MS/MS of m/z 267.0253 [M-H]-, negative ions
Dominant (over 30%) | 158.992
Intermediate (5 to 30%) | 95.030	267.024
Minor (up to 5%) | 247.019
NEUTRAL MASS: 268.0318
FORMULA: C11H9FN2O3S
SMILES: O=S(=O)(Nc1cccnc1O)c1ccccc1F
INSTRUMENT: Bruker timsTOF Pro 2
COLLISION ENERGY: 20 eV
CCS: 150.8
